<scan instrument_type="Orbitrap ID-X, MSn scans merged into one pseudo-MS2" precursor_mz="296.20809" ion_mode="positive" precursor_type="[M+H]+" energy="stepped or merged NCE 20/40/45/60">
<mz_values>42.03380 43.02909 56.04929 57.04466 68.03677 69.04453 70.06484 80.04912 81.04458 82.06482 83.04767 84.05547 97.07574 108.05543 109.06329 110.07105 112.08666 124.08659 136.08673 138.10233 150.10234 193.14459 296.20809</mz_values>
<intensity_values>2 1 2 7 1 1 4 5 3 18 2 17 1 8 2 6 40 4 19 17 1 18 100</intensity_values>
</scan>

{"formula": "C14H25N5O2", "groups": "amide; methoxy; tertiary amine; piperazine; imidazole", "smiles": "CCn1ccnc1N1CCN(CC(=O)NCCOC)CC1"}
